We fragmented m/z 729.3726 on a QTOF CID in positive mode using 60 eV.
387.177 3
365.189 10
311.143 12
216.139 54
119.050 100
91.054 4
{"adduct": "[2M+H]+", "formula": "C19H28N2O3S", "groups": "amide; sulfonamide; benzene ring", "smiles": "Cc1cccc(C(=O)N2CCCC(N(C3CCC3)S(C)(=O)=O)CC2)c1"}
